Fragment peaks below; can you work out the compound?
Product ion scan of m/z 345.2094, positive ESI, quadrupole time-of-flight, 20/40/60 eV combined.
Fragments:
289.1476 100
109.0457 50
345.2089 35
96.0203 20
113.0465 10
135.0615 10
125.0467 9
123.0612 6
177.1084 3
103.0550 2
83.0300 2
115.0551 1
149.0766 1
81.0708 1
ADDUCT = [M+H]+
NEUTRAL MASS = 344.2012
PRECURSOR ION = C19H26FN4O+
FRAGMENTS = 289.1476 C15H18FN4O+, 135.0615 C9H8F+, 125.0467 C4H5N4O+, 109.0457 C7H6F+, 96.0203 C3H2N3O+
NEUTRAL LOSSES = C4H8 (butene) to 289.1476
DIAGNOSTIC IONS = 109.0457 = fluorobenzyl
FORMULA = C19H25FN4O
RDBE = 9
GROUPS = amide, benzene ring, pyrrolidine, aryl fluoride
SMILES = CC1(Cc2ccc(F)cc2)CCCN1C(=O)c1ncn(C(C)(C)C)n1
